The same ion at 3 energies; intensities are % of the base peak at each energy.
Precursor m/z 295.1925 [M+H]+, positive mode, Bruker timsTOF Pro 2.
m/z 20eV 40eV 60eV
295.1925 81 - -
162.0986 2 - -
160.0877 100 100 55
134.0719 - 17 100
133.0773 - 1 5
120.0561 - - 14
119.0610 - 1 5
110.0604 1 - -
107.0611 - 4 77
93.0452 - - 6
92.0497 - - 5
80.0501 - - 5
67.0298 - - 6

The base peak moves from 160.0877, C9H10N3+, at the lowest energy to 134.0719, C7H8N3+, at the highest.
Q: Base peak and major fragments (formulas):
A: 160.0877 C9H10N3+, 134.0719 C7H8N3+
Q: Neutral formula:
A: C18H22N4
Q: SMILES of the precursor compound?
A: CCc1cccc(C)c1NCc1cn2c(C)cc(C)nc2n1
Q: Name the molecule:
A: N-({5,7-dimethylimidazo[1,2-a]pyrimidin-2-yl}methyl)-2-ethyl-6-methylaniline
